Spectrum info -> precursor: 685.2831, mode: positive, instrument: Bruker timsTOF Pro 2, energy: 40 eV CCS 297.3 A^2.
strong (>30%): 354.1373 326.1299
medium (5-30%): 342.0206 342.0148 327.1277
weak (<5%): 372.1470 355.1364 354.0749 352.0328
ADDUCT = [2M+Na]+
NEUTRAL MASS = 331.1467
FORMULA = C16H21N5OS
RDBE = 9
GROUPS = amide, thioether, benzene ring
SMILES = CCSC1CCCCN(C(=O)c2cccc(-n3cnnn3)c2)C1
NAME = 3-(ethylsulfanyl)-1-[3-(1H-1,2,3,4-tetrazol-1-yl)benzoyl]azepane
